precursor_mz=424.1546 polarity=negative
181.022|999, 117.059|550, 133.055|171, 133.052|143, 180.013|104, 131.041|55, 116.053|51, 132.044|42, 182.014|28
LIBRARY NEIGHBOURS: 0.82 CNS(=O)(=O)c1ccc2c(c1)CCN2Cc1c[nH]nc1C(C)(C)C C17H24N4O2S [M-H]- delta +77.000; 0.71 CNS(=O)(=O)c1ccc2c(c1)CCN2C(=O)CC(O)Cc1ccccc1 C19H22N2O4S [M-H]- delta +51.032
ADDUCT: [M+HCOO]-
CANDIDATE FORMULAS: C18H25N3O4S (-0.5 ppm), C11H22FN9O3S (+3.6 ppm), C19H26NO5P (+4.1 ppm); 81 CHNOPSFCl formulas within 10 ppm
FORMULA: C18H25N3O4S
SMILES: S(=O)(=O)(c1ccc2c(c1)CCN2C(=O)CC1CCC(=O)N1)N(CC)CC
NAME: N,N-diethyl-1-[2-(5-oxopyrrolidin-2-yl)acetyl]-2,3-dihydro-1H-indole-5-sulfonamide
INSTRUMENT: Bruker timsTOF Pro 2
COLLISION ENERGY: 60 eV
CCS: 204.2
